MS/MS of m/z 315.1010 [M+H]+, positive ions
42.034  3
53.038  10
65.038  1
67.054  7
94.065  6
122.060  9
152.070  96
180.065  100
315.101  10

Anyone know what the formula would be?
C13H18N2O5S
Assign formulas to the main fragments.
180.065 C9H10NO3+, 152.070 C8H10NO2+, 122.060 C7H8NO+, 94.065 C6H8N+, 53.038 C4H5+, 42.034 C2H4N+
Which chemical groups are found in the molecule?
amide; sulfone; methoxy; pyridine
Putative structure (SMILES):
COc1cn(CC(=O)NC2CCS(=O)(=O)C2)c(C)cc1=O
MS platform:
Orbitrap ID-X, MSn scans merged into one pseudo-MS2
Collision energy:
stepped or merged NCE 20/30/40/60
